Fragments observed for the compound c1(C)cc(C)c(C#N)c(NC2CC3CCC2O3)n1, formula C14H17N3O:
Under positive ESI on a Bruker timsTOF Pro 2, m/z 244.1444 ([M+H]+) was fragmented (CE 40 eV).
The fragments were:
Product m/z: 148.087 160.088 77.039 131.061 211.111 79.054 200.119 198.103 226.134 174.103 210.105 104.050 185.095 149.086 133.076
I: 1.000 0.456 0.314 0.311 0.298 0.279 0.190 0.181 0.161 0.146 0.136 0.110 0.105 0.095 0.083
ion: [C8H10N3+] [C9H10N3+] [C6H5+] [C8H7N2+] [C13H13N3+] [C6H7+] [C12H14N3+] [C12H12N3+] [C14H16N3+] [C10H12N3+] [C13H12N3+] [C7H6N+] - - [C8H9N2+]
